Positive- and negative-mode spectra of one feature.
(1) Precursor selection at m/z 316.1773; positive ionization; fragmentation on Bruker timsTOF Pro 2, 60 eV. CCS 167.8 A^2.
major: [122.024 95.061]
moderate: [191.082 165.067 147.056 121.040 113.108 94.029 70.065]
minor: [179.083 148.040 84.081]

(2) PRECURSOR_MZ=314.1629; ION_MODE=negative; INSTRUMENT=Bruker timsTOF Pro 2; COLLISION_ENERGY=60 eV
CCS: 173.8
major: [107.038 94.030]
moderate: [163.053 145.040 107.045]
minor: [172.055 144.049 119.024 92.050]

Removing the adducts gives 315.1700 from 316.1773 as [M+H]+, 315.1702 from 314.1629 as [M-H]-.
1. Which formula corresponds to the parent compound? C16H21N5O2
2. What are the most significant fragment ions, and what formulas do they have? from the [M-H]- precursor, 163.053 C8H7N2O2-, 145.040 C8H5N2O-, 119.024 C6H3N2O-, 94.030 C5H4NO-, 92.050 C6H6N-
3. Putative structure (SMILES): Cn1ccnc1CN1CCCN(C(=O)c2cccnc2O)CC1
